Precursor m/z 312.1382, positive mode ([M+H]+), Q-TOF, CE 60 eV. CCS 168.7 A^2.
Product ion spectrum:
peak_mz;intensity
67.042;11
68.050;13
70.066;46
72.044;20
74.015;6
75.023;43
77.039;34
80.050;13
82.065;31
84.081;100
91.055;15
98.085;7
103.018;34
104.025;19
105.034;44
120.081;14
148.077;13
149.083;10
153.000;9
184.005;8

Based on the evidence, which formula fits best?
C14H21N3O3S
Resolved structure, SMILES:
CN(C)C(=O)c1cccc(S(=O)(=O)NCC2CCCN2)c1
